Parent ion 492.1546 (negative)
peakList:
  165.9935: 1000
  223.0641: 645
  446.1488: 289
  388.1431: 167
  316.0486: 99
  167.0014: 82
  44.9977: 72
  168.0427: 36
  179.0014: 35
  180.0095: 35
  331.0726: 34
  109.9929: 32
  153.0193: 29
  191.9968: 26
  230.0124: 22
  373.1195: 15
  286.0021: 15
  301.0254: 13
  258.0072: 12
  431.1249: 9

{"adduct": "[M+HCOO]-", "candidate_formulas": "C13H28ClF2N9S2 (-0.4 ppm), C22H32Cl2FNOS (-0.4 ppm), C22H26ClN3O5 (+0.7 ppm), C17H27Cl2N7O3 (+2.6 ppm); 102 CHNOPSFCl formulas within 5 ppm", "formula": "C22H26ClN3O5", "fragments": "446.1488 C22H25ClN3O5-; 223.0641 C11H12ClN2O-; 165.9935 C7H3ClN2O-", "neutral_losses": "CH2O2 (formic acid from the adduct) to 446.1488", "smiles": "COc1cc(NC(=O)Cn2c3ccc(Cl)cc3c(=O)n2C(C)(C)C)cc(OC)c1OC", "instrument": "Orbitrap ID-X, MSn scans merged into one pseudo-MS2", "collision_energy": "NCE 15/20/40/60 merged"}
